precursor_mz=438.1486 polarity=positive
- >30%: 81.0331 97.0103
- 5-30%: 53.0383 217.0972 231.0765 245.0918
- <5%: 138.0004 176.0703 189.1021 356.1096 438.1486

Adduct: [M+H]+
Formula: C23H23N3O4S
Rdbe: 14
Groups: amide, methoxy, benzene ring, furan, thiophene, pyrazole
Smiles: COc1ccc(OC)c(-c2cc(C(=O)N(Cc3ccsc3)Cc3ccco3)n(C)n2)c1
Instrument: Orbitrap ID-X
Collision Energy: 45% (normalized)
